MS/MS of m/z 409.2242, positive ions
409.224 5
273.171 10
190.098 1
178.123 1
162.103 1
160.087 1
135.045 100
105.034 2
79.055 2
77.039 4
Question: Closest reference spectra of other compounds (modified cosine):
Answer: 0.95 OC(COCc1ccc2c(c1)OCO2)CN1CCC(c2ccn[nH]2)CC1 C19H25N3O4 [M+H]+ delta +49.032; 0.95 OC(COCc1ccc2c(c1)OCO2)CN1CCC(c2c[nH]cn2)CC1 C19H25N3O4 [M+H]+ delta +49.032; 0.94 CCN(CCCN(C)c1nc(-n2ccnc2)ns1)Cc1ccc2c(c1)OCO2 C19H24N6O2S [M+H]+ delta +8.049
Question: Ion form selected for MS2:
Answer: [M+H]+
Question: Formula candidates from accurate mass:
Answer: C16H34ClN6O2P (0.0 ppm), C23H28N4O3 (+1.9 ppm), C20H34F2O4S (+5.7 ppm), C20H30ClFN6 (-8.6 ppm); 76 CHNOPSFCl formulas within 10 ppm
Question: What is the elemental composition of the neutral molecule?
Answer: C23H28N4O3
Question: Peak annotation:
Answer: 273.171 C15H21N4O+; 135.045 C8H7O2+; 77.039 C6H5+
Question: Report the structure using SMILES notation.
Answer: O=C(C1CCN(c2ncccn2)CC1)N(Cc1ccc2c(c1)OCO2)C1CCCC1
Question: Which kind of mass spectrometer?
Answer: Bruker timsTOF Pro 2
Question: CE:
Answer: 20/40/60 eV combined
Question: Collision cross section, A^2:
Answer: 190.0
